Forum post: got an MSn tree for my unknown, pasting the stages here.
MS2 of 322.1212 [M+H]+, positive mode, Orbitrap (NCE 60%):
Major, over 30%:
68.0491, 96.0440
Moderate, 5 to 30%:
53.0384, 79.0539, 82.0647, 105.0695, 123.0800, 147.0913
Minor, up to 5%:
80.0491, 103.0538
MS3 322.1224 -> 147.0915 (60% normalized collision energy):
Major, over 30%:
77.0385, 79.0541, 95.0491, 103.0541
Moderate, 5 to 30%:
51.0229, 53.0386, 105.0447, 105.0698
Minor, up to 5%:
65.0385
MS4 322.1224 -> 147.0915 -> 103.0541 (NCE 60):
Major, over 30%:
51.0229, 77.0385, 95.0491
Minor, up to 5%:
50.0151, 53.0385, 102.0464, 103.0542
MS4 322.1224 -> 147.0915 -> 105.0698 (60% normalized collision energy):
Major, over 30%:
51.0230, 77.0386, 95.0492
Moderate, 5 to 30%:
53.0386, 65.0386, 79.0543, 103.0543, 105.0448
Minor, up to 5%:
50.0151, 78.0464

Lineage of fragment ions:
C15H20N3O3S+ -(C6H9NO3S)-> C9H11N2+ -(CH4N2)-> C8H7+
C15H20N3O3S+ -(C6H9NO3S)-> C9H11N2+ -(CH2N2)-> C8H9+
1. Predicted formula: C15H19N3O3S
2. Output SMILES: Cc1cc(C)cc(-c2noc(CC3CNCCS3(=O)=O)n2)c1
